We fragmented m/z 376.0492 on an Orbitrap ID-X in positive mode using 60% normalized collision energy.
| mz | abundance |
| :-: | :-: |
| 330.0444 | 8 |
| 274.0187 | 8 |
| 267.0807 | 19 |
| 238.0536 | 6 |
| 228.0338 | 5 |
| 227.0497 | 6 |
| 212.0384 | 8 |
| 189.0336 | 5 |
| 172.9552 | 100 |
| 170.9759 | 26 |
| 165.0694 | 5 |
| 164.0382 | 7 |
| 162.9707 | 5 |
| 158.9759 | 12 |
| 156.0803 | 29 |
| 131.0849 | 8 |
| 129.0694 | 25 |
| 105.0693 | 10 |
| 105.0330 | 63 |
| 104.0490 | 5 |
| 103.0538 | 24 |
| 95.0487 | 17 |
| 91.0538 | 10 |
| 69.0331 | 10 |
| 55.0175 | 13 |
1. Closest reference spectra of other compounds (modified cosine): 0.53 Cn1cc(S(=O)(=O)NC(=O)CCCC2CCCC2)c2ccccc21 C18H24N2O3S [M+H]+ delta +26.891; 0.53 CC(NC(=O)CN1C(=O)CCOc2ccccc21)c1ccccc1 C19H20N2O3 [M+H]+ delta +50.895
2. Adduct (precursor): [M+H]+
3. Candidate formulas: C12H8F3N5O6 (-2.0 ppm), C19H15Cl2NO3 (-2.6 ppm), C15H10FN5O4S (-4.9 ppm); 77 CHNOPSFCl formulas within 5 ppm
4. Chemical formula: C19H15Cl2NO3
5. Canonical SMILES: O=C(O)CCCc1nc(-c2ccc(Cl)c(Cl)c2)c(-c2ccccc2)o1
